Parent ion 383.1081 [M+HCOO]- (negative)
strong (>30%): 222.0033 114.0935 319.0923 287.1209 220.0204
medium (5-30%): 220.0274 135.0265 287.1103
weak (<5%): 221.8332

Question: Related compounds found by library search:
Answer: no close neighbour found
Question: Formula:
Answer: C16H19FN2O3S
Question: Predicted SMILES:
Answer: CC(C)CNC(=O)CS(=O)Cc1coc(-c2cccc(F)c2)n1
Question: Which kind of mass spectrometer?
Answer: Bruker timsTOF Pro 2
Question: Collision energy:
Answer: 20/40/60 eV combined
Question: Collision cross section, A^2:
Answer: 191.4
